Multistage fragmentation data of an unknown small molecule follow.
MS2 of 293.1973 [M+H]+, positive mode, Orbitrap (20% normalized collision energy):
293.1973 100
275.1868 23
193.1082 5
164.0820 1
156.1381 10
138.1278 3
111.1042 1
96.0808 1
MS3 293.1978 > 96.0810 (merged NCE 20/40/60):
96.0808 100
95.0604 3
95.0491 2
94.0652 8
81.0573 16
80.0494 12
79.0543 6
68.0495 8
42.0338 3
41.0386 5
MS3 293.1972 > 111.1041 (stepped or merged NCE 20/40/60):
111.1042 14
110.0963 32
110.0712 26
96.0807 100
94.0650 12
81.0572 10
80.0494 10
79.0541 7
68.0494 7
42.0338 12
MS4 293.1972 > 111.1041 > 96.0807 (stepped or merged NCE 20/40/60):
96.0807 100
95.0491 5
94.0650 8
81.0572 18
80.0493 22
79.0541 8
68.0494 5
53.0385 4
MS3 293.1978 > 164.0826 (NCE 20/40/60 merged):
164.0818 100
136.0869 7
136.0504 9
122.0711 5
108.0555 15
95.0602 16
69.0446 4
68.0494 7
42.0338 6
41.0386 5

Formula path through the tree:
C15H25N4O2+ -(C9H15N3O2)-> C6H10N+
C15H25N4O2+ -(C8H12N3O2)-> C7H13N+ -(CH3)-> C6H10N+
C15H25N4O2+ -(C7H15NO)-> C8H10N3O+
{"formula": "C15H24N4O2", "smiles": "n1cc(N2CCC(N3CCC(O)C(C)(C)C3)C2=O)cn1C"}
